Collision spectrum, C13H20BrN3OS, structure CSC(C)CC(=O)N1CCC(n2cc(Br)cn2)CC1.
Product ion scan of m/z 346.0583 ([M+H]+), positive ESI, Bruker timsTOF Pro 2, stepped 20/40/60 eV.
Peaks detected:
# m/z,相対強度
75.0274,0.350
84.0817,0.319
89.0427,0.169
110.0613,0.040
117.0375,0.074
146.9563,0.129
152.1079,0.120
158.9571,0.047
200.1100,0.057
230.0291,1.000
256.0090,0.385
298.0554,0.862
346.0586,0.938
Ion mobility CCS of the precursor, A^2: 172.8
